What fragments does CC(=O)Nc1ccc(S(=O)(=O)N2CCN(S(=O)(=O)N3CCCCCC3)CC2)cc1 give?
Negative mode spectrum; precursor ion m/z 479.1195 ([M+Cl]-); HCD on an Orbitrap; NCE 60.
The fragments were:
1) 79.957 [6%] [O3S-]
2) 122.024 [15%]
3) 133.053 [58%]
4) 149.047 [100%]
5) 155.003 [7%]
6) 158.991 [16%]
7) 197.014 [41%]
8) 220.063 [14%]
9) 282.091 [7%]
10) 304.031 [9%]
11) 333.071 [10%]
12) 443.142 [25%] [C18H27N4O5S2-]
